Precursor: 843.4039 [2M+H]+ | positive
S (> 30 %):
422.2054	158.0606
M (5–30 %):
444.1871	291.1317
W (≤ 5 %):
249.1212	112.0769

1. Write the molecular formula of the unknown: C22H26F3N3O2
2. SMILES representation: Cn1ccc2cc(C(=O)N3CCC(C4CCCN(C(=O)C(F)(F)F)C4)CC3)ccc21
3. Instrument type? Bruker timsTOF Pro 2
4. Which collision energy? 60 eV
5. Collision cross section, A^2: 283.0
